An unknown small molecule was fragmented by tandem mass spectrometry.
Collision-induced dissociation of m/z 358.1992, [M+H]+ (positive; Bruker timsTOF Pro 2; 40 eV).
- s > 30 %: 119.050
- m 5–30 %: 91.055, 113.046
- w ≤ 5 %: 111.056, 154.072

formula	C17H23N7O2
smiles	Cc1ccc(C(=O)N2CCN(C(=O)NC(C)c3nnnn3C)CC2)cc1
